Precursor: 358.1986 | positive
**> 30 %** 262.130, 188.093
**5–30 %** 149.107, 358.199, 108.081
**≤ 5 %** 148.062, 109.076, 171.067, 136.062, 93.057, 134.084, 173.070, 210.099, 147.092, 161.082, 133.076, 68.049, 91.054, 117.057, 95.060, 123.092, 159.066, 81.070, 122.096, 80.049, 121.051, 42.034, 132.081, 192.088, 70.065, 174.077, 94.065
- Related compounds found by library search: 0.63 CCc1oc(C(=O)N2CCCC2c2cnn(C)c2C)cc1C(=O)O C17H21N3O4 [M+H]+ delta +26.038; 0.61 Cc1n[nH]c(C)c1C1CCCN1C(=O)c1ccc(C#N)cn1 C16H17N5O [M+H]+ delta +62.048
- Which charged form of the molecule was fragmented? [M+H]+
- Neutral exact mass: 357.1913
- Formula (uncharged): C17H23N7O2
- Output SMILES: Cc1n[nH]c(C)c1C1CCCN1c1ncnc2c1ncn2C(CO)CO
- Instrument: Orbitrap ID-X
- Collision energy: stepped or merged NCE 20/30/60
